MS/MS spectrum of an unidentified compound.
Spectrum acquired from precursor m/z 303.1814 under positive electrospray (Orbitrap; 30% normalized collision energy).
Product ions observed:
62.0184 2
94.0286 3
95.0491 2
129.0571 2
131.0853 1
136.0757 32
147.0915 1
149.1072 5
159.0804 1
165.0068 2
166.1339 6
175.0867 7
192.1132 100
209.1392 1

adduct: [M+H]+
formula: C16H22N4O2
smiles: Cc1cc(C2CCCN(C(=O)NCCc3ccco3)C2)n[nH]1
